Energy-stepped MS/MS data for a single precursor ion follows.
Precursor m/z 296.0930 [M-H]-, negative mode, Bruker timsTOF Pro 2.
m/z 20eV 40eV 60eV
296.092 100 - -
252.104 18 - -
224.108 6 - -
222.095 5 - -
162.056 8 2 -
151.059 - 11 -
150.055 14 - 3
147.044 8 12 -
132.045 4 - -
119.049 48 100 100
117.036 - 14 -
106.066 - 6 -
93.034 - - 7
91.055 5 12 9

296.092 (C17H14NO4-) rules the low-energy spectrum, and 119.049 (C8H7O-) rules the high-energy one.
- Which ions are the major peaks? 252.104 C16H14NO2-; 150.055 C8H8NO2-; 147.044 C9H7O2-; 119.049 C8H7O-; 117.036 C8H5O-; 91.055 C7H7-
- Top-ranked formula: C17H15NO4
- SMILES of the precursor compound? O=C(O)c1cccc(CNC(=O)C2COc3ccccc32)c1
- Which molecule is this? 3-{[(2,3-dihydro-1-benzofuran-3-yl)formamido]methyl}benzoic acid
